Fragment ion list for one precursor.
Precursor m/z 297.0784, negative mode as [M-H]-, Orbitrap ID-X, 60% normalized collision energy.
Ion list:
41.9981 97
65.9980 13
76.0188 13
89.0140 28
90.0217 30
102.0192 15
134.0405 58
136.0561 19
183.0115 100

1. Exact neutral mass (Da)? 298.0866
2. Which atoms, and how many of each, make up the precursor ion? C15H10FN4O2-
3. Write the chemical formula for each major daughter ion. 136.0561 C8H7FN-; 134.0405 C8H5FN-; 41.9981 CNO-
4. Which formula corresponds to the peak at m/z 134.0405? C8H5FN-
5. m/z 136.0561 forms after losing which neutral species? C7H3N3O2
6. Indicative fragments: 41.9981 = cyanate
7. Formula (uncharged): C15H11FN4O2
8. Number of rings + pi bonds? 12
9. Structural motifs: amide; benzene ring; pyridine; aryl fluoride
10. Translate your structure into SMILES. O=C(c1ccc2n[nH]c(=O)n2c1)N1CCc2cc(F)ccc21
